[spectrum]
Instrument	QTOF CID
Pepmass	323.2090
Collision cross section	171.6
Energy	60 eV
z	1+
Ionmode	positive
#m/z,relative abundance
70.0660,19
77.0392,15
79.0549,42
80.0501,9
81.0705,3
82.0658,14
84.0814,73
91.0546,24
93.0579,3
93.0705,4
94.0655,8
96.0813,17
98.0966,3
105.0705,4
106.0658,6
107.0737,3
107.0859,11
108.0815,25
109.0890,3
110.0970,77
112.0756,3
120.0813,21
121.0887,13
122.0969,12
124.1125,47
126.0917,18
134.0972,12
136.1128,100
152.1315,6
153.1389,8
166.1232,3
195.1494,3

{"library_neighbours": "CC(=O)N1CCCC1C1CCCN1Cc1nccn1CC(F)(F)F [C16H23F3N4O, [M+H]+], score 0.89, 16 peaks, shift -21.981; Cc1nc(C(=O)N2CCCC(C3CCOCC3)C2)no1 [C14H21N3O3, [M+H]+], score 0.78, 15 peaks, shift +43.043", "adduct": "[M+H]+", "neutral_mass": "322.2005", "candidate_formulas": "C16H26N4O3 (+3.8 ppm), C14H23FN8 (-3.9 ppm), C16H29ClF2N2 (+9.3 ppm); 18 CHNOPSFCl formulas within 10 ppm", "formula": "C16H26N4O3", "precursor_ion": "C16H27N4O3+", "diagnostic_ions": "70.0660 = pyrrolinium (proline/pyrrolidine immonium)", "smiles": "COCCc1noc(CN2CCCC2C2CCCN2C(C)=O)n1"}
